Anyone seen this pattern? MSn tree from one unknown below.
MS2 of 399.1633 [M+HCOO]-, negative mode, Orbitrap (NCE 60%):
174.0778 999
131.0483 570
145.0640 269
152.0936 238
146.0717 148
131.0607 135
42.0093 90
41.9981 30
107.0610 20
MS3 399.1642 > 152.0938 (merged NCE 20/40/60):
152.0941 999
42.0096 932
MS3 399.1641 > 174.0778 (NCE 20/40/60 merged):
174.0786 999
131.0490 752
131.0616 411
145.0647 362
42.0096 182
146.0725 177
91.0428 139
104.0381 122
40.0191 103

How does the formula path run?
C16H19N10O3- -(C10H9N5O3)-> C6H10N5-
C16H19N10O3- -(C8H11N5O3)-> C8H8N5-
{"formula": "C15H18N10O", "smiles": "Cc1nnnn1-c1cccc(NC(=O)NC2CCc3nnnn3CC2)c1"}
